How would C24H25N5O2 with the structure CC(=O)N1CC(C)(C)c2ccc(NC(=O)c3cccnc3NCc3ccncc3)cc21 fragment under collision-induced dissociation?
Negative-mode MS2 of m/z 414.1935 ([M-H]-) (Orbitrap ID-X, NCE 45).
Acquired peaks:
Mass	Int.
103.030	60
161.108	112
203.118	264
210.066	999
